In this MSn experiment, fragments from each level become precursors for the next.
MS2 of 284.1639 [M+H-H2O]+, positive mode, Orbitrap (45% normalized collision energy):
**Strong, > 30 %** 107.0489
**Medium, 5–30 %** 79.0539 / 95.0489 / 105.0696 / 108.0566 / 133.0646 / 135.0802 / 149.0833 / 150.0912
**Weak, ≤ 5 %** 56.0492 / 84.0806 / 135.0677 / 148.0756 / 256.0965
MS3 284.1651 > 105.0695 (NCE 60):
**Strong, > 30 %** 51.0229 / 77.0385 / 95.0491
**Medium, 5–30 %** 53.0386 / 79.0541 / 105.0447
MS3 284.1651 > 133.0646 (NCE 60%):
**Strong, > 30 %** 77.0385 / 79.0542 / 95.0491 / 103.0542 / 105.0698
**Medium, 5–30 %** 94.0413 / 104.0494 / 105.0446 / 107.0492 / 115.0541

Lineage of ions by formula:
C18H22NO2+ -(C10H13NO2)-> C8H9+
C18H22NO2+ -(C9H13NO)-> C9H9O+
Anyone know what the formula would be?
C18H23NO3
SMILES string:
CC(COc1ccccc1)NC(C)C(O)c1ccc(O)cc1
Give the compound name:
isoxsuprine
